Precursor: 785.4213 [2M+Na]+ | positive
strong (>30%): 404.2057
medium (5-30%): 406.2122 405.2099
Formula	C21H27N5O2
Precursor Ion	C42H54N10NaO4+
Fragments	404.2057 C21H27N5NaO2+
Instrument	Bruker timsTOF Pro 2
Collision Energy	40 eV
Ccs	267.7
